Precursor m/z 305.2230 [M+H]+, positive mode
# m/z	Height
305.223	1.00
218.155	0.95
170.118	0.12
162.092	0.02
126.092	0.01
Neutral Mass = 304.2151
Candidate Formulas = C18H28N2O2 (+2.1 ppm), C16H33O3P (-3.3 ppm), C17H33ClO2 (-3.9 ppm), C15H32N2O2S (-9.0 ppm); 9 CHNOPSFCl formulas within 10 ppm
Formula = C18H28N2O2
Precursor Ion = C18H29N2O2+
Fragments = 218.155 C14H20NO+, 170.118 C9H16NO2+
Rdbe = 6
Groups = amide; tertiary amine; benzene ring; morpholine
Smiles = Cc1cc(C)cc(N(C)C(=O)CCCCN2CCOCC2)c1
Instrument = Bruker timsTOF Pro 2
Collision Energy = 20 eV
Ccs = 181.1
